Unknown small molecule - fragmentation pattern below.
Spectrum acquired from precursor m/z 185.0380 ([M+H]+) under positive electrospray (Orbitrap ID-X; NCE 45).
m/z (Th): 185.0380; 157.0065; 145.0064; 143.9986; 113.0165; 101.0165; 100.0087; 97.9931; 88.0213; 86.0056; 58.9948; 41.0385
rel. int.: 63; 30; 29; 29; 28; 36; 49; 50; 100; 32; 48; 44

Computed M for [M+H]+: 185.0380 - 1.0073 = 184.0307
Even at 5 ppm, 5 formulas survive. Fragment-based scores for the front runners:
C7H8N2O2S +0.4 ppm, 100%
C7H5F5 -2.3 ppm, 28%
C6H10ClFO3 +2.6 ppm, 38%
m/z 100.0087 fits C3H4N2S+ from C7H8N2O2S but has no sub-formula in C6H10ClFO3.
Fragment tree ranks C7H8N2O2S first (+0.4 ppm, RDBE 5).
Assign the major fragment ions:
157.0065 C5H5N2O2S+, loss of ethylene (C2H4)
145.0064 C4H5N2O2S+, loss of C3H4
101.0165 C3H5N2S+, loss of C4H4O2
100.0087 C3H4N2S+, loss of C4H5O2
97.9931 C3H2N2S+, loss of C4H7O2
86.0056 C3H4NS+, loss of C4H5NO2
41.0385 C3H5+, loss of C4H4N2O2S
Substructure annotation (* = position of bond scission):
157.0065 *C(*)Nc1ncc(C(=O)O)s1
145.0064 *Nc1ncc(C(=O)O)s1
101.0165 *Nc1ncc(*)s1
100.0087 *Nc1ncc(*)s1
We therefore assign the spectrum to O=C(O)c1cnc(NC2CC2)s1, a compound of formula C7H8N2O2S.
